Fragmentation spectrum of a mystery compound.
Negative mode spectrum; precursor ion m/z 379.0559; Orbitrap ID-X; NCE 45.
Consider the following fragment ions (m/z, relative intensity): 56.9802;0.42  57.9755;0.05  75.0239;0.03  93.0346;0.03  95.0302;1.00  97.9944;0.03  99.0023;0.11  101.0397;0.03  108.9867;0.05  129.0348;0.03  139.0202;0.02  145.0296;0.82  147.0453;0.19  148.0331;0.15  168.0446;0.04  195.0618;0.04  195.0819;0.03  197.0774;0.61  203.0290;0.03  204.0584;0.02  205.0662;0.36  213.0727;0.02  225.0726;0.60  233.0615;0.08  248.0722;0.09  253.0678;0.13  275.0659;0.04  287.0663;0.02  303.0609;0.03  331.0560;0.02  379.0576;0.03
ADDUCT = [M-H]-
FRAGMENTS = 253.0678 C16H10FO2-, 225.0726 C15H10FO-, 205.0662 C15H9O-, 197.0774 C14H10F-, 148.0331 C9H5FO-, 147.0453 C9H7O2-, 145.0296 C9H5O2-, 95.0302 C6H4F-
FORMULA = C20H13FN2O3S
SMILES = O=C1C(=O)N(c2nccs2)C(c2ccccc2F)C1=C(O)c1ccccc1
